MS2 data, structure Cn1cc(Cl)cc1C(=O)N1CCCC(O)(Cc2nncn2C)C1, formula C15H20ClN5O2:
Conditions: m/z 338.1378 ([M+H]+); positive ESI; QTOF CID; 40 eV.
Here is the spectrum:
large [over 30%]: 142.006 | medium [5 to 30%]: 96.081 / 98.072 / 114.011 / 205.109 / 223.119 | small [up to 5%]: 87.000 / 150.103 / 179.130
